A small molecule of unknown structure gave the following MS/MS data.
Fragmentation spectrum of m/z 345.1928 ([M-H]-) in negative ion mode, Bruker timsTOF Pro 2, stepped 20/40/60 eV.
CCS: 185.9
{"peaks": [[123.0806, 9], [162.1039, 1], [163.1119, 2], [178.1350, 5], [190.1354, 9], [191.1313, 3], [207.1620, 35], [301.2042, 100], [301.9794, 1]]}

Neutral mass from [M-H]-: 345.1928 + 1.0073 = 346.2001 Da.
Formula: C18H26N4O3, -1.2 ppm, RDBE 8 (one of 29 candidates at 10 ppm).
Here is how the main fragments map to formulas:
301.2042 C17H25N4O-, loss of carbon dioxide (CO2)
207.1620 C11H19N4-, loss of C7H6O3
191.1313 C10H15N4-, loss of C8H10O3
190.1354 C11H16N3-, loss of C7H9NO3
178.1350 C10H16N3-, loss of C8H9NO3
Assign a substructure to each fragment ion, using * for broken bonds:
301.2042 *C1(C(=O)N2CCC(Cc3n[nH]c(C(C)C)n3)CC2)CC=CC1
207.1620 *N1CCC(Cc2n[nH]c(C(C)C)n2)CC1
190.1354 *CCC(CC*)Cc1n[nH]c(C(C)C)n1
The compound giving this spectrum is 1-(4-{[5-(propan-2-yl)-1H-1,2,4-triazol-3-yl]methyl}piperidine-1-carbonyl)cyclopent-3-ene-1-carboxylic acid, C18H26N4O3, SMILES C(=O)(N1CCC(Cc2n[nH]c(C(C)C)n2)CC1)C1(C(=O)O)CC=CC1.
